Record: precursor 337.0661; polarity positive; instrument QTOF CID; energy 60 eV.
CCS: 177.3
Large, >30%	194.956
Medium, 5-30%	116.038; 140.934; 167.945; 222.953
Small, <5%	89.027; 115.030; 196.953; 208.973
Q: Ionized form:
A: [M+H]+
Q: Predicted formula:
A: C14H17BrN4O
Q: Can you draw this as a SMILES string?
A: C1(C(CN)N(C)C(=O)c2cc(Br)cc3[nH]cnc23)CC1
Q: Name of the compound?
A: N-(2-amino-1-cyclopropylethyl)-6-bromo-N-methyl-1H-1,3-benzodiazole-4-carboxamide
